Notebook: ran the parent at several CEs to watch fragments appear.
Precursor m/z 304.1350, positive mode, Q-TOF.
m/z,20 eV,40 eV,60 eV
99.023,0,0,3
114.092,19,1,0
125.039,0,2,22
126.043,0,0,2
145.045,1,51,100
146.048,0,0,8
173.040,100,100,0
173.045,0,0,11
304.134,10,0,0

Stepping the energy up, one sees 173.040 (C11H6FO+) lose its lead to 145.045 (C10H6F+).
Which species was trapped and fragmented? [M+H]+
So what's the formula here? C17H18FNO3
Write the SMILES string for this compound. COC1CC(CO)N(C(=O)c2ccc(F)c3ccccc23)C1
